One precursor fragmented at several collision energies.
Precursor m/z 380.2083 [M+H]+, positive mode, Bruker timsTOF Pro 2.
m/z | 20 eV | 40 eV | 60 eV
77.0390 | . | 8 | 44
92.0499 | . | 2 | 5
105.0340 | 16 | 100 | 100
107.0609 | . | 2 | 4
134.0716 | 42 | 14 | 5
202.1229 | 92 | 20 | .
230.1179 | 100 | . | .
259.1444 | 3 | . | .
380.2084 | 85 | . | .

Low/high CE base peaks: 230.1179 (C14H16NO2+) / 105.0340 (C7H5O+).
- What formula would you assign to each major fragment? 230.1179 C14H16NO2+, 202.1229 C13H16NO+, 134.0716 C7H8N3+, 105.0340 C7H5O+, 77.0390 C6H5+
- What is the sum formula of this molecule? C21H25N5O2
- Inferred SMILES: n1c(N)ncc2c1CCN(C(=O)C1(C)CCCN(C(=O)c3ccccc3)C1)C2
